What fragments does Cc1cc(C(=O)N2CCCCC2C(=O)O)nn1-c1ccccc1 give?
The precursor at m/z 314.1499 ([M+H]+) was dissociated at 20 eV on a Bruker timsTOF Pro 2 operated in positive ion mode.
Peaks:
**s, above 30% of base peak** 185.072 / 268.145 / 314.151
**m, 5-30%** 84.081
**w, below 5%** 203.082 / 296.139
Ion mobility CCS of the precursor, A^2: 175.6
